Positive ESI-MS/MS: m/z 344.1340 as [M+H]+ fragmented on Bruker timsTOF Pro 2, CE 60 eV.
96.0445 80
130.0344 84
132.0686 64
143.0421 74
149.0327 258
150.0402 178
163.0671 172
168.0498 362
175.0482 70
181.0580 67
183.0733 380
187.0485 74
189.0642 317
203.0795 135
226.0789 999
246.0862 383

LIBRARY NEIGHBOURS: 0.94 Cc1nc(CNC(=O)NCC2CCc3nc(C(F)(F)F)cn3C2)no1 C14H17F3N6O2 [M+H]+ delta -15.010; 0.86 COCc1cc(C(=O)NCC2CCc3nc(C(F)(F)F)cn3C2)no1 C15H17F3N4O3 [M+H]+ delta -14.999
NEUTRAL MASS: 343.1256
FORMULA: C14H16F3N5O2
GROUPS: urea; imidazole; trifluoromethyl
NAME: 3-(5-methyl-1,2-oxazol-3-yl)-1-{[2-(trifluoromethyl)-5H,6H,7H,8H-imidazo[1,2-a]pyridin-6-yl]methyl}urea
SMILES: Cc1cc(NC(=O)NCC2CCc3nc(C(F)(F)F)cn3C2)no1
